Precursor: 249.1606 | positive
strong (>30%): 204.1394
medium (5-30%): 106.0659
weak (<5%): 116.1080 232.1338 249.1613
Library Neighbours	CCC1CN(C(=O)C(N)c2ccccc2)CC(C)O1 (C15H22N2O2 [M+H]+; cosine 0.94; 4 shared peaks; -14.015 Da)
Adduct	[M+H]+
Neutral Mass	248.1525
Formula	C14H20N2O2
Fragments	232.1338 C14H18NO2+; 204.1394 C13H18NO+; 106.0659 C7H8N+
Rdbe	6
Smiles	CCC1CN(C(=O)C(N)c2ccccc2)CCO1
Instrument	Bruker timsTOF Pro 2
Collision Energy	20 eV
Ccs	158.8
